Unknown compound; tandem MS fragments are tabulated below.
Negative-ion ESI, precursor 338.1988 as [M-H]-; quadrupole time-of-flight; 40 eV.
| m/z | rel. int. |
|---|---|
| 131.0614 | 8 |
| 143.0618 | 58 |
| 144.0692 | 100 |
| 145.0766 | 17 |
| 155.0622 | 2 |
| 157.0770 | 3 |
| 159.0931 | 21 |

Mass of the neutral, [M-H]- basis: 338.1988 + 1.0073 = 339.2061 Da
Filtering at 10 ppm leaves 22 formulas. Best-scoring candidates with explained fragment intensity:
C19H25N5O +0.5 ppm, 100%
C16H26FN5O2 -2.9 ppm, 100%
C17H30N3O2P -4.4 ppm, 99%
Fragment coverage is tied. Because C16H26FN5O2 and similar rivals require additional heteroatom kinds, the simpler C19H25N5O is chosen (+0.5 ppm; RDBE 10).
Fragments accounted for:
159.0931 C10H11N2-, loss of C9H13N3O
157.0770 C10H9N2-, loss of C9H15N3O
145.0766 C9H9N2-, loss of C10H15N3O
144.0692 C9H8N2-, loss of C10H16N3O
143.0618 C9H7N2-, loss of C10H17N3O
131.0614 C8H7N2-, loss of C11H17N3O
Result: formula C19H25N5O, SMILES CCc1nc2ccccc2n1CC(=O)NC(c1cnn(C)c1)C(C)C
